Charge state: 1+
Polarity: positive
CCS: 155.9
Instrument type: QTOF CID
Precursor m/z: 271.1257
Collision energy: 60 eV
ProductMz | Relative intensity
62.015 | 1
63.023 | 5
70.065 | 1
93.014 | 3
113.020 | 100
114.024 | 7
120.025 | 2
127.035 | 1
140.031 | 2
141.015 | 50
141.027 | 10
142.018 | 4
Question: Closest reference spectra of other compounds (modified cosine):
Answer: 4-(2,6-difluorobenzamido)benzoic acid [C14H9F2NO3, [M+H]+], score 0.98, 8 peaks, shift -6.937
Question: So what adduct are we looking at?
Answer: [M+H]+
Question: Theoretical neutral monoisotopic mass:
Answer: 270.1180
Question: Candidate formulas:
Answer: C8H22N4O2S2 (0.0 ppm), C13H16F2N2O2 (+1.6 ppm), C16H18N2S (-2.4 ppm), C13H19FN2OS (-6.6 ppm); 20 CHNOPSFCl formulas within 10 ppm
Question: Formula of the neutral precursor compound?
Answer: C13H16F2N2O2
Question: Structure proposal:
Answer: CC(N)C1CN(C(=O)c2cccc(F)c2F)CCO1
